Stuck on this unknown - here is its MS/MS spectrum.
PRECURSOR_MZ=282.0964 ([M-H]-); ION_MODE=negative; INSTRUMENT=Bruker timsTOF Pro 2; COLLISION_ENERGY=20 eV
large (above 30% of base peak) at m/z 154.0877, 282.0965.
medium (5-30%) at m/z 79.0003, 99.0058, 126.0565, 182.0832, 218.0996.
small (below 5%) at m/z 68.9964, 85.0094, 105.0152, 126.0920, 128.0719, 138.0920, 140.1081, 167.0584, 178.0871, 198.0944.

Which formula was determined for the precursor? C11H15F3NO4-
Loss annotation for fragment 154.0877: C3H3F3O2
Q: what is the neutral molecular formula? C11H16F3NO4
Equivalents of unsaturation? 3
Canonical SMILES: CC(OCC(F)(F)F)C(=O)N1CCCCC1C(=O)O
